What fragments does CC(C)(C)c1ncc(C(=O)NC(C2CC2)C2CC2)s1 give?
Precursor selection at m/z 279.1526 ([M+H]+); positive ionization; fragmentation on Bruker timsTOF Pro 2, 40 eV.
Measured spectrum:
86.007   65 C3H4NS+, 95.086   5 C7H11+, 112.022   15, 126.038   10 C6H8NS+, 127.046   43 C6H9NS+, 129.013   30 C4H5N2OS+, 140.053   9 C7H10NS+, 141.061   16 C7H11NS+, 142.069   44 C7H12NS+, 154.033   6 C7H8NOS+, 155.028   16, 155.077   3, 169.044   8 C7H9N2OS+, 170.052   36 C7H10N2OS+, 185.075   100 C8H13N2OS+, 279.154   4 C15H23N2OS+
